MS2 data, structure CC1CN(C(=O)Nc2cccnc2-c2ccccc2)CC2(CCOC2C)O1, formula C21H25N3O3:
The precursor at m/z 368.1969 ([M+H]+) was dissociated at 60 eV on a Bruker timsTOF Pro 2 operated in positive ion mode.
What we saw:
- +++ [above 30% of base peak]: 197.072	179.061
- ++ [5-30%]: 154.066	152.050	127.055
- + [below 5%]: 170.061
